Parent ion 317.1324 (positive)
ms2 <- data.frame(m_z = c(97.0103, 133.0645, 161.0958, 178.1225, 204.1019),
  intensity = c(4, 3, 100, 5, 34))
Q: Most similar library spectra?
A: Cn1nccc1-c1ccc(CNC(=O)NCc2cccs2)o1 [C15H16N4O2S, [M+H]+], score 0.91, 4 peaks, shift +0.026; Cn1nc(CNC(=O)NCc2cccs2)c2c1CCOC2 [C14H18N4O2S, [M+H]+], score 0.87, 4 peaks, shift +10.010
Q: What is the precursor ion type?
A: [M+H]+
Q: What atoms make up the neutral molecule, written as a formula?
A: C17H20N2O2S
Q: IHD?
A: 9
Q: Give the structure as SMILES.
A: CC(Cc1ccc2c(c1)CCO2)NC(=O)NCc1cccs1
Q: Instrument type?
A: Orbitrap ID-X
Q: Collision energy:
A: 20% (normalized)
